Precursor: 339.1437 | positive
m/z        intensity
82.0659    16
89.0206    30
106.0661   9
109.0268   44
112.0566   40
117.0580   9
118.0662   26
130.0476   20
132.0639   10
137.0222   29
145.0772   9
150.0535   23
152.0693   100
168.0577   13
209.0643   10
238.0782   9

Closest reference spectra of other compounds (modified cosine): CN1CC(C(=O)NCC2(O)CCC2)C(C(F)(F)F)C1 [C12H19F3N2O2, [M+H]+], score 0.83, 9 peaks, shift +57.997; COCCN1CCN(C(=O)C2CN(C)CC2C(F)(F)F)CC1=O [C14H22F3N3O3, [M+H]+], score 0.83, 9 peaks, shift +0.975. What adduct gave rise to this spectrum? [M+H]+. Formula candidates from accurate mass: C8H19ClF4N8 (+2.0 ppm), C16H17F3N4O (+2.9 ppm), C9H14F4N10 (+7.5 ppm); 56 CHNOPSFCl formulas within 10 ppm. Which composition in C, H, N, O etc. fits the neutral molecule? C16H17F3N4O. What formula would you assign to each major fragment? 152.0693 C6H9F3N+, 109.0268 C4H4F3+, 89.0206 C4H3F2+. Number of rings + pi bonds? 9. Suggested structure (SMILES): CN1CC(C(=O)Nc2c[nH]nc2-c2ccccc2)C(C(F)(F)F)C1. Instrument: Bruker timsTOF Pro 2. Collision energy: 60 eV. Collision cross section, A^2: 169.5.
